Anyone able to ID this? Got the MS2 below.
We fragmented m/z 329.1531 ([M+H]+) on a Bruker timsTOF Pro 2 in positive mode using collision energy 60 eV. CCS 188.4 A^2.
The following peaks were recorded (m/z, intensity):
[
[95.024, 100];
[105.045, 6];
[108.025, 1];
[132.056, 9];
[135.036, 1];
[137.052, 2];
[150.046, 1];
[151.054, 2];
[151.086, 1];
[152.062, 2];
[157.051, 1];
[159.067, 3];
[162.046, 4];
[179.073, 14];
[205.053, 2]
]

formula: C16H17FN6O
smiles: Fc1ccc(NC(=O)c2cnn(CC(C)C)c2)cc1-c1nc[nH]n1
name: N-[4-fluoro-3-(1H-1,2,4-triazol-3-yl)phenyl]-1-(2-methylpropyl)-1H-pyrazole-4-carboxamide
